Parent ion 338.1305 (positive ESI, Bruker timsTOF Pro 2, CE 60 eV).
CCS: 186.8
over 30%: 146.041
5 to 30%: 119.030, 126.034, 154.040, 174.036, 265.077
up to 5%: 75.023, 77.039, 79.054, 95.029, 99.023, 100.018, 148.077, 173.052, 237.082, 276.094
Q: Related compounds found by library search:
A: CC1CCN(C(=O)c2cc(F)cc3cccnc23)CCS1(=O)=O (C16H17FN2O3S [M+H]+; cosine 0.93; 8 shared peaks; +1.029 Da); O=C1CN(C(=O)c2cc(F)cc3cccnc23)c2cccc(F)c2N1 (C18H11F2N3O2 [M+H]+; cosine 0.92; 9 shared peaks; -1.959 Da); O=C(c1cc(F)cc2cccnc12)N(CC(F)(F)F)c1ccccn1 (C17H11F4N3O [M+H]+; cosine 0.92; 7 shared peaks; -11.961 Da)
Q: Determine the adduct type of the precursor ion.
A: [M+H]+
Q: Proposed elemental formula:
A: C19H16FN3O2
Q: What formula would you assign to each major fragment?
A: 265.077 C16H10FN2O+, 174.036 C10H5FNO+, 146.041 C9H5FN+, 126.034 C9H4N+
Q: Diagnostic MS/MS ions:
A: 77.039 = phenyl
Q: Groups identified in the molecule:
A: amide; benzene ring; pyridine; aryl fluoride
Q: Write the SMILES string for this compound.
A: CC(=O)N(C)c1ccc(NC(=O)c2cc(F)cc3cccnc23)cc1
Q: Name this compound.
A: 6-fluoro-N-[4-(N-methylacetamido)phenyl]quinoline-8-carboxamide
